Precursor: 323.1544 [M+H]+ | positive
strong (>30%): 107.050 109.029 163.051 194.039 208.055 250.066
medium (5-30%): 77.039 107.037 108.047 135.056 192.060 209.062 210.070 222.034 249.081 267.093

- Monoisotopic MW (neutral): 322.1463
- Empirical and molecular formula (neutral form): C15H22N4O2S
- Putative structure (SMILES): CCn1c(SCC(=O)NC(C)(C)C)nnc1-c1ccoc1C
- Instrument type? Bruker timsTOF Pro 2
- Which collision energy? 40 eV
- CCS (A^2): 180.1
